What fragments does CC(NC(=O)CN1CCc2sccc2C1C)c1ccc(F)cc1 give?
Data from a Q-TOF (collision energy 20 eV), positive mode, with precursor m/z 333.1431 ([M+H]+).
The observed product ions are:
87.056 [58] <C3H7N2O+>
123.061 [46] <C8H8F+>
125.042 [5] <C7H9S+>
137.042 [25] <C8H9S+>
166.069 [11] <C9H12NS+>
209.109 [64] <C11H14FN2O+>
211.090 [13] <C10H15N2OS+>
333.144 [100] <C18H22FN2OS+>
CCS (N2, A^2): 182.4
